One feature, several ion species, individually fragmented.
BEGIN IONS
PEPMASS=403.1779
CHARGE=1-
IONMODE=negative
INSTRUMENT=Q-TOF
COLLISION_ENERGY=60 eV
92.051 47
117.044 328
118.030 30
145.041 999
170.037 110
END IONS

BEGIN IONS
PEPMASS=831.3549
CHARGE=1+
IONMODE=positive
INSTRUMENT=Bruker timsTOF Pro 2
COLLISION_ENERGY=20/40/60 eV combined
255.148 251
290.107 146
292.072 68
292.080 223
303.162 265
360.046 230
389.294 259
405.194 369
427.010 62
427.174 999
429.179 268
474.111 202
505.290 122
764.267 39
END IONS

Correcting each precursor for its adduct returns 404.1852 from 403.1779 as [M-H]-; 404.1828 from 831.3549 as [2M+Na]+.
1. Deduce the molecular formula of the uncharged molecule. C23H24N4O3
2. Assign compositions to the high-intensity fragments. from the [2M+Na]+ precursor, 427.174 C23H24N4NaO3+, 292.072 C16H10N3O3+
3. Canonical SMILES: CC1CC(C)CN(C(=O)c2ccccc2NC(=O)c2n[nH]c3ccccc3c2=O)C1
